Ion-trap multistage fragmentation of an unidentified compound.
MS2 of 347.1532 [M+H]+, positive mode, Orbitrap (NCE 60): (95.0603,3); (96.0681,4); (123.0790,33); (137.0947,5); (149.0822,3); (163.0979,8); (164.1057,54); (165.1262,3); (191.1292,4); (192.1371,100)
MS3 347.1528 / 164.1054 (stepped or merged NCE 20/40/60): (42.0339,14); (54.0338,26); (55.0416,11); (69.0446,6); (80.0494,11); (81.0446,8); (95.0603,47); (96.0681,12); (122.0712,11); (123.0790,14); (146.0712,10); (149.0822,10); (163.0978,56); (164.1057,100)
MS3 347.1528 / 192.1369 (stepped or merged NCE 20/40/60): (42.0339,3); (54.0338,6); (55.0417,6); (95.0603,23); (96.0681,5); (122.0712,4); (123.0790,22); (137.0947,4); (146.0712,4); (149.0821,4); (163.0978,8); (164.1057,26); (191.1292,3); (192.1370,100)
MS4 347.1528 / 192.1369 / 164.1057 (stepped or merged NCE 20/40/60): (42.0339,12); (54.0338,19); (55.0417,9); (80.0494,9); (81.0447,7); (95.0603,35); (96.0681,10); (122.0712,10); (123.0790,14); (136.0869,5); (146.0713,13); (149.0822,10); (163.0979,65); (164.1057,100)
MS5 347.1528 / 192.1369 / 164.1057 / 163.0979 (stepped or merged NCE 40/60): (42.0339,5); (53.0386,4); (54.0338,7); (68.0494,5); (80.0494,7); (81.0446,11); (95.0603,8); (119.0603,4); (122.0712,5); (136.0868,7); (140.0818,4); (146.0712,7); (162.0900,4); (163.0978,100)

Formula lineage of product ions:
C17H23N4O2S+, minus C9H11O2S gives C8H12N4+
C17H23N4O2S+, minus C7H7O2S gives C10H16N4+, minus C2H4 gives C8H12N4+, minus H gives C8H11N4+
FORMULA	C17H22N4O2S
SMILES	C1CCN(c2nc(C)c(NS(=O)(=O)c3ccc(C)cc3)c(C)n2)C1
